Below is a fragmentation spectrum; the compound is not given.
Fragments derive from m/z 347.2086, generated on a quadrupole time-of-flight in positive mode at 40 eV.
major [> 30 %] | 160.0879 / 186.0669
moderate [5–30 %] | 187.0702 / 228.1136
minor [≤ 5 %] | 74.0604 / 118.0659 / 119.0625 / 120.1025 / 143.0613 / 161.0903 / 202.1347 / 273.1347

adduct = [M+H]+
neutral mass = 346.2005
precursor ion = C18H27N4O3+
fragments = 228.1136 C13H14N3O+, 186.0669 C10H8N3O+, 160.0879 C9H10N3+
formula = C18H26N4O3
rdbe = 8
groups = alcohol, methoxy, urea, benzene ring, pyrazole
name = 3-(1-hydroxy-4-methoxybutan-2-yl)-1-[3-phenyl-1-(propan-2-yl)-1H-pyrazol-5-yl]urea
smiles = OCC(CCOC)NC(=O)Nc1cc(-c2ccccc2)nn1C(C)C
